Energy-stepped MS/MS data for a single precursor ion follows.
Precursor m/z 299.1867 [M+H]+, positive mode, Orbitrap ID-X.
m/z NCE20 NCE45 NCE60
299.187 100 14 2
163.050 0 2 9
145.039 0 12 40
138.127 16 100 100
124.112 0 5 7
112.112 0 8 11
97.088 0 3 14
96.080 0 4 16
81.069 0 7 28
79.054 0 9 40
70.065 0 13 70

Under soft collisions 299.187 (C17H23N4O+) leads; under hard collisions 138.127 (C9H16N+) leads.
1. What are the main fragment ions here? 145.039 C8H5N2O+, 138.127 C9H16N+, 112.112 C7H14N+, 97.088 C6H11N+, 96.080 C6H10N+, 81.069 C6H9+, 79.054 C6H7+, 70.065 C4H8N+
2. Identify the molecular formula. C17H22N4O
3. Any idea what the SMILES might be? CN1C2CCCC1CC(NC(=O)c1n[nH]c3ccccc13)C2
